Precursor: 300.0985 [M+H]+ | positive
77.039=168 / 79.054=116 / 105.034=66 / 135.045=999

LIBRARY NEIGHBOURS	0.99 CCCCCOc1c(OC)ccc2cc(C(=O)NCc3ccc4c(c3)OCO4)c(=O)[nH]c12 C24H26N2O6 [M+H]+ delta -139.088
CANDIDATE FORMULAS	C7H15ClFN7O3 (+1.1 ppm), C15H13N3O4 (+2.1 ppm), C10H13F4N3O3 (+6.4 ppm), C15H14ClN5 (-8.5 ppm); 39 CHNOPSFCl formulas within 10 ppm
FORMULA	C15H13N3O4
FRAGMENTS	135.045 C8H7O2+, 79.054 C6H7+, 77.039 C6H5+
SMILES	Cc1occc1-c1nnc(NCc2cccc3c2OCO3)o1
INSTRUMENT	Bruker timsTOF Pro 2
COLLISION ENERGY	40 eV
CCS	167.3
